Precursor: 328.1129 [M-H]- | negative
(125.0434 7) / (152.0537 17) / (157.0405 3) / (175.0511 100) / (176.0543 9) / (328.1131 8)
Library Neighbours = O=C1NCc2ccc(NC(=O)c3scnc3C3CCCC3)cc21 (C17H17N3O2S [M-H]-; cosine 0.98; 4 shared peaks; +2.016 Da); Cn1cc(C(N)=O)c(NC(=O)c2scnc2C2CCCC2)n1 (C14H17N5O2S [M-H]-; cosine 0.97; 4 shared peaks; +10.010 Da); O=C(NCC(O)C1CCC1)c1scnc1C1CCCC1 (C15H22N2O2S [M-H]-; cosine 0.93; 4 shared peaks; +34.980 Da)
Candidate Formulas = C17H19N3O2S (+1.2 ppm), C11H25Cl2N5S (-1.8 ppm), C14H18ClF2N5 (-5.2 ppm), C12H25FNO4PS (-7.3 ppm), C10H20FN3O8 (-9.9 ppm); 54 CHNOPSFCl formulas within 10 ppm
Formula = C17H19N3O2S
Fragments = 175.0511 C9H7N2O2-, 152.0537 C8H10NS-
Smiles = C1CCCC1c1ncsc1C(=O)NCc1cccc(C(N)=O)c1
Name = N-[(3-carbamoylphenyl)methyl]-4-cyclopentyl-1,3-thiazole-5-carboxamide
Instrument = Bruker timsTOF Pro 2
Collision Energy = 20 eV
Ccs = 181.8
